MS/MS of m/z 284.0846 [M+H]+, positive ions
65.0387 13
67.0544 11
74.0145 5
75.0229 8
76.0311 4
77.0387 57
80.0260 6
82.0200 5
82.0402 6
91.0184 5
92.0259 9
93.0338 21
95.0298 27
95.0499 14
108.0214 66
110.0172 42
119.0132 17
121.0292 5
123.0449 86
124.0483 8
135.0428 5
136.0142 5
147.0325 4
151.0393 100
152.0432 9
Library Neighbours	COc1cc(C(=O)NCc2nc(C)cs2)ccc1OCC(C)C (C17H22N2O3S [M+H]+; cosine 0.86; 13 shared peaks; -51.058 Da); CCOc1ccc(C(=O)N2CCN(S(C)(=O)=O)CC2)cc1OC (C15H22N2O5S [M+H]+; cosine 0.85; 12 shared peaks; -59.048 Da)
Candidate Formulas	C12H11F2N3O3 (+1.7 ppm), C7H12ClF2N7O (+4.7 ppm), C15H10FN3O2 (+5.7 ppm), C8H18N3O4PS (+6.2 ppm), C6H13F4N3O5 (-6.4 ppm); 32 CHNOPSFCl formulas within 10 ppm
Formula	C12H11F2N3O3
Fragments	151.0393 C8H7O3+; 93.0338 C6H5O+; 77.0387 C6H5+
Diagnostic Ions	135.0428 = methylenedioxybenzyl or methoxybenzoyl, 77.0387 = phenyl
Smiles	COc1cc(C(=O)Nc2cn[nH]c2)ccc1OC(F)F
Name	4-(difluoromethoxy)-3-methoxy-N-(1H-pyrazol-4-yl)benzamide
Instrument	Bruker timsTOF Pro 2
Collision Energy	60 eV
Ccs	174.9
